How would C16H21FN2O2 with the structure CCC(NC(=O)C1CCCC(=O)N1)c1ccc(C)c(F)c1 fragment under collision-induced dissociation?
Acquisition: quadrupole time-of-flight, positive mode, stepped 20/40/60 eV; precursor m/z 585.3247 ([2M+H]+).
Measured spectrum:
peak_mz = { 98.0602, 123.0609, 143.0820, 293.1665 };
intensity = { 25, 47, 52, 100 };
label = ["C5H8NO+", "C8H8F+", "C6H11N2O2+", "C16H22FN2O2+"]
